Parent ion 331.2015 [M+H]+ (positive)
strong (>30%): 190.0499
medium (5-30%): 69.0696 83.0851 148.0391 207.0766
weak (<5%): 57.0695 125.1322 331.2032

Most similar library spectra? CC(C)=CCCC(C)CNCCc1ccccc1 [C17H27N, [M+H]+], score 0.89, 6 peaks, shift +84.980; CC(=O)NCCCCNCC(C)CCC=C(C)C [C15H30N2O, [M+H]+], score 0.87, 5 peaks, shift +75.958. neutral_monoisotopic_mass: 330.1943. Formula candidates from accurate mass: C19H26N2O3 (-0.4 ppm), C13H27N6O2P (+2.8 ppm), C14H29F3N2OS (-3.2 ppm), C12H23FN8O2 (+4.3 ppm); 15 CHNOPSFCl formulas within 5 ppm. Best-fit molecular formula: C19H26N2O3. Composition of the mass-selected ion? C19H27N2O3+. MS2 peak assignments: 207.0766 C10H11N2O3+, 190.0499 C10H8NO3+, 148.0391 C8H6NO2+, 125.1322 C9H17+, 83.0851 C6H11+, 69.0696 C5H9+, 57.0695 C4H9+. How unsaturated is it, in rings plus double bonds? 8. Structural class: Organoheterocyclic compounds > Benzoxazoles > Benzoxazolones. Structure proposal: C1(C)(C)CC(C)CC(NC(=O)CCn2c(=O)oc3ccccc32)C1. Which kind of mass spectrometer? Orbitrap ID-X. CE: NCE 30.
